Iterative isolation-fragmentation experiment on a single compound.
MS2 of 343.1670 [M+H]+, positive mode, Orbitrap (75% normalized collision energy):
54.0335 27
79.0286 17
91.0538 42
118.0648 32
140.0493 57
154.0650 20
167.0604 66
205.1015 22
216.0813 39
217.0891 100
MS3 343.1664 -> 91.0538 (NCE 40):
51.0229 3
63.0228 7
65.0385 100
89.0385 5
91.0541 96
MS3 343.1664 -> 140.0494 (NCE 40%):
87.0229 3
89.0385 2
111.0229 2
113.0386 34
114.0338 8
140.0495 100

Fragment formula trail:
C20H19N6+ -(C13H12N6)-> C7H7+
1. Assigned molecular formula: C20H18N6
2. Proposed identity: 8-amino-2,3-bis(4-methylphenyl)pyrazino[2,3-d]pyridazin-5-ylamine
3. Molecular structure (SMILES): c12nc(-c3ccc(C)cc3)c(-c3ccc(C)cc3)nc1c(N)nnc2N
